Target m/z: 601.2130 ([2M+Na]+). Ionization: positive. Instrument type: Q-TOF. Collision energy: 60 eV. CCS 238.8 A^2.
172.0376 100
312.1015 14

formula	C16H16FNO3
smiles	Cc1cc(C)c(C(=O)OCCc2ccccc2F)c(=O)[nH]1
